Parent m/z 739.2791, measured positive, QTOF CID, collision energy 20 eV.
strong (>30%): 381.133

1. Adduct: [2M+Na]+
2. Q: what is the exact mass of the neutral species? 358.1441
3. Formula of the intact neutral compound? C18H19FN4O3
4. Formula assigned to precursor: C36H38F2N8NaO6+
